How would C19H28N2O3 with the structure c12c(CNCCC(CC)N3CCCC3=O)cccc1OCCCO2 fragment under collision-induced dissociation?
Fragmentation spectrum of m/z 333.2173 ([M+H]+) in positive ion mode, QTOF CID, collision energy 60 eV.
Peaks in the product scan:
# LARGE (>30%)
77.0385 [C6H5+] 126.0917 [C7H12NO+] 135.0444 [C8H7O2+]
# MEDIUM (5-30%)
69.0337 [C4H5O+] 79.0541 [C6H7+] 91.0545 [C7H7+] 95.0495 [C6H7O+] 98.0966 [C6H12N+] 105.0339 [C7H5O+] 105.0704 [C8H9+] 107.0495 [C7H7O+] 115.0546 [C9H7+] 117.0703 [C9H9+] 123.0443 [C7H7O2+] 154.1230 [C9H16NO+] 163.0758 [C10H11O2+]
# SMALL (<5%)
65.0385 [C5H5+] 93.0337 [C6H5O+] 107.0851 [C8H11+] 122.0367 [C7H6O2+]
CCS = 182.8
